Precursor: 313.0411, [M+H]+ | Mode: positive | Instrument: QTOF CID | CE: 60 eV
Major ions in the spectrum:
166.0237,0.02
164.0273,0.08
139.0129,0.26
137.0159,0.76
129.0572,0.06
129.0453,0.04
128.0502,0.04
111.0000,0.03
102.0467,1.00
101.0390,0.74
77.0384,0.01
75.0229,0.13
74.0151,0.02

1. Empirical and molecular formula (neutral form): C13H13ClN2O3S
2. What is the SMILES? O=S1(=O)CCCN1Cc1coc(-c2cccc(Cl)c2)n1
